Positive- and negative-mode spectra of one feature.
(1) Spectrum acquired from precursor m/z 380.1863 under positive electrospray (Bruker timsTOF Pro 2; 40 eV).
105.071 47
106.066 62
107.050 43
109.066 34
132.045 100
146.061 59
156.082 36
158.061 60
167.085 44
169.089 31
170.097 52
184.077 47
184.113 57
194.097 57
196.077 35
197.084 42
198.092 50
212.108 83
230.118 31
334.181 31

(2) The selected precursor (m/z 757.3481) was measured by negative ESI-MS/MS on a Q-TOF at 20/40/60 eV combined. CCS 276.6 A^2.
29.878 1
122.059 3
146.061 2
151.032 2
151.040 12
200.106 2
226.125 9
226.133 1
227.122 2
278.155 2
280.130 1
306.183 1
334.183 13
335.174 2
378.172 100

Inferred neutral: 379.1790 from 380.1863 as [M+H]+, 379.1777 from 757.3481 as [2M-H]-
{"formula": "C23H25NO4", "fragments": "from the [2M-H]- precursor, 378.172 C23H24NO4-; 334.183 C22H24NO2-; 226.125 C15H16NO-; 151.040 C8H7O3-", "smiles": "O=C(Nc1cccc(COCCc2ccccc2)c1)C1CC2(C1)CC2C(=O)O"}
